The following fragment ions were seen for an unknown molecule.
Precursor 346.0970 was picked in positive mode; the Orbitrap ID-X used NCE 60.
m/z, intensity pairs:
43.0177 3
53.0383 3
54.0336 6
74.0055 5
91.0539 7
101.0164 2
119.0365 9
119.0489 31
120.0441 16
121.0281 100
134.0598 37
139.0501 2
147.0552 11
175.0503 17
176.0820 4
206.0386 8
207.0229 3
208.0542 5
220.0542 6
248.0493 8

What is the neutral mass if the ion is [M+H]+? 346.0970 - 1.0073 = 345.0897 Da.
Tolerance 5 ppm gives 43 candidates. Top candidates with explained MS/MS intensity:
C15H15N5O3S +0.5 ppm, 100%
C13H17FN3O5P +2.1 ppm, 97%
C12H16FN5O4S -2.8 ppm, 100%
C10H16ClN9OS +3.0 ppm, 100%
C13H20N3O4PS -4.3 ppm, 100%
Result: C15H15N5O3S (+0.5 ppm, RDBE 11). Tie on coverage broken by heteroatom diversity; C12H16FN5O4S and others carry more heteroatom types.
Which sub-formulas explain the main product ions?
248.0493 C11H10N3O2S+, loss of C4H6N2O
220.0542 C10H10N3OS+, loss of C5H6N2O2
208.0542 C9H10N3OS+, loss of C6H6N2O2
206.0386 C9H8N3OS+, loss of C6H8N2O2
176.0820 C9H10N3O+, loss of C6H6N2O2S
74.0055 C2H4NS+, loss of C13H12N4O3
54.0336 C3H4N+, loss of C12H12N4O3S
43.0177 C2H3O+, loss of C13H13N5O2S
The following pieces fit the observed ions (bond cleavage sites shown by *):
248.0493 *C(=O)CSc1nnc(-c2ccc(O)cc2)n1C
220.0542 *CSc1nnc(-c2ccc(O)cc2)n1C
208.0542 *Sc1nnc(-c2ccc(O)cc2)n1C
206.0386 *Sc1nnc(-c2ccc(O)cc2)n1C
We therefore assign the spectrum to Cc1cc(NC(=O)CSc2nnc(-c3ccc(O)cc3)n2C)no1, a compound of formula C15H15N5O3S.
